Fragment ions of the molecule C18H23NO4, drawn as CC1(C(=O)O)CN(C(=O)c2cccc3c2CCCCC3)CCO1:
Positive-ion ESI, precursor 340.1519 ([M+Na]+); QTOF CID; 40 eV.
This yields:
strong (>30%): 105.069
medium (5-30%): 133.054 212.095 228.119 230.093 265.122
weak (<5%): 301.065
Collision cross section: 180.9
